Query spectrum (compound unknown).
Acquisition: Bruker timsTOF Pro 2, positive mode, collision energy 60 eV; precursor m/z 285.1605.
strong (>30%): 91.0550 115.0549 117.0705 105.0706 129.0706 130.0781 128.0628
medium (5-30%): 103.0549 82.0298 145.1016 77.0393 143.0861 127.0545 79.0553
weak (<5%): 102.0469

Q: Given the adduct [M+H]+, what is the neutral mass? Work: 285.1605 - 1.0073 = 284.1532 Da.
At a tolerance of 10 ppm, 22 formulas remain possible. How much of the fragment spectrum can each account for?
C10H20N8S +0.2 ppm, 91%
C17H20N2O2 +2.6 ppm, 96%
C7H18F2N8O2 +4.0 ppm, 67%
C10H17FN8O +8.1 ppm, 94%
Candidate C17H20N2O2 preferred (+2.6 ppm, RDBE 9); candidates such as C10H17FN8O achieve the same coverage only with more heteroatom kinds.
Can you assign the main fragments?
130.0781 C10H10+, loss of C7H11N2O2
129.0706 C10H9+, loss of C7H12N2O2
128.0628 C10H8+, loss of C7H13N2O2
117.0705 C9H9+, loss of C8H12N2O2
115.0549 C9H7+, loss of C8H14N2O2
105.0706 C8H9+, loss of C9H12N2O2
103.0549 C8H7+, loss of C9H14N2O2
91.0550 C7H7+, loss of C10H14N2O2; benzyl/tropylium
82.0298 C4H4NO+, loss of C13H17NO
The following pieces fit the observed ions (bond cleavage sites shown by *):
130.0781 *C1CCCc2ccccc21
129.0706 *C1CCCc2ccccc21
117.0705 *CCCc1ccccc1*
115.0549 *CCCc1ccccc1*
Top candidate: 3,5-dimethyl-N-[(1,2,3,4-tetrahydronaphthalen-1-yl)methyl]-1,2-oxazole-4-carboxamide, C17H20N2O2, SMILES c1(C)onc(C)c1C(=O)NCC1CCCc2ccccc21
